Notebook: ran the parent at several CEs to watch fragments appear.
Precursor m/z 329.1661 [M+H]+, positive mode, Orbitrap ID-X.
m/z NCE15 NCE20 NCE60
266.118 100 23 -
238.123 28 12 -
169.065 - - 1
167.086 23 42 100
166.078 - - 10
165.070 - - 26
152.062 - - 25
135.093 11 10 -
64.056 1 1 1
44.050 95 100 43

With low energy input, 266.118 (C17H16NO2+) is the prominent product ion; with high energy input, 167.086 (C13H11+) is.
formula	C19H21FN2O2
smiles	CC(NC(=O)C(c1ccccc1)c1ccccc1)C(=O)NCCF
